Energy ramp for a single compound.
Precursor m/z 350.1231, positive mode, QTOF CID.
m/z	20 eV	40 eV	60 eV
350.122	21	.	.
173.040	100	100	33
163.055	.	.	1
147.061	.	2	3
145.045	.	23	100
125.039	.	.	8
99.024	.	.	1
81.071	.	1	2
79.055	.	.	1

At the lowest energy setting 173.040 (C11H6FO+) is the base peak; at the highest, 145.045 (C10H6F+) is.
ADDUCT: [M+H]+
FORMULA: C18H20FNO3S
SMILES: CS(=O)(=O)C1CCC(NC(=O)c2ccc(F)c3ccccc23)CC1
